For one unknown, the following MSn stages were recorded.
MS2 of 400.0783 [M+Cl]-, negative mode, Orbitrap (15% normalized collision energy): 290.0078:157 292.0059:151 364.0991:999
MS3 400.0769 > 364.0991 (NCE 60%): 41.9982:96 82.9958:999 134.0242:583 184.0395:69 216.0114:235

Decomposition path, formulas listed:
C21H19ClNO3S- -(ClH)-> C21H18NO3S-
Formula: C21H19NO3S
Smiles: Cc1ccc(C(=O)COc2cccc(NC(=O)c3cccs3)c2)cc1C
Name: N-[3-[2-(3,4-dimethylphenyl)-2-oxoethoxy]phenyl]thiophene-2-carboxamide
